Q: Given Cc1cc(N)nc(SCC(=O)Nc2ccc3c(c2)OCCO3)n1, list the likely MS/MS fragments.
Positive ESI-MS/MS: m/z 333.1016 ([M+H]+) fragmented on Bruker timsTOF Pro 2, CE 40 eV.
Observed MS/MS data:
mz | Rel. Int. (%)
:--- | :---
154.044 | 100
95.061 | 34
182.039 | 21
156.040 | 5
Ion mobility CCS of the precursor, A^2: 179.2
